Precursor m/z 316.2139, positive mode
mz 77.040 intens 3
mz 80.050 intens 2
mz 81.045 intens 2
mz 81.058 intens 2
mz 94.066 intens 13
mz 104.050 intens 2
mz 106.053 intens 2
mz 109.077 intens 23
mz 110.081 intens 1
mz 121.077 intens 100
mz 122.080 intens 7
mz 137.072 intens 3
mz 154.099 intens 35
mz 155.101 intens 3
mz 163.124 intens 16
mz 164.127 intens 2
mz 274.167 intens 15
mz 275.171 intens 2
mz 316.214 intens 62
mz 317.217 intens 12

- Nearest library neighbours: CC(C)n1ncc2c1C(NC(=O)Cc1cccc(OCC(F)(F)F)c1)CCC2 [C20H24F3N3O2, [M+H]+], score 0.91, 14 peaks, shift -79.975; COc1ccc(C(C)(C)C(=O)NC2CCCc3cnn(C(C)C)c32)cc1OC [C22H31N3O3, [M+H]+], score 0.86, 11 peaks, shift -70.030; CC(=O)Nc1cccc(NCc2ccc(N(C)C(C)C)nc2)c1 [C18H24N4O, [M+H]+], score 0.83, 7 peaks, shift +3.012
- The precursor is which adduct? [M+H]+
- What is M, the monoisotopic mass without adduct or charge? 315.2059
- Formula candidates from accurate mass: C17H25N5O (+2.3 ppm), C15H30N3O2P (-3.0 ppm), C16H30ClN3O (-3.5 ppm), C16H29NO5 (+6.5 ppm); 10 CHNOPSFCl formulas within 10 ppm
- Which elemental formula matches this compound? C17H25N5O
- Molecular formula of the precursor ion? C17H26N5O+
- Anyone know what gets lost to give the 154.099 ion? C10H14N2
- Give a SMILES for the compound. Cc1n[nH]c(C)c1CC(=O)NC1CCCc2cnn(C(C)C)c21
- MS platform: Bruker timsTOF Pro 2
- Energy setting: stepped 20/40/60 eV
- CCS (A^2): 176.3
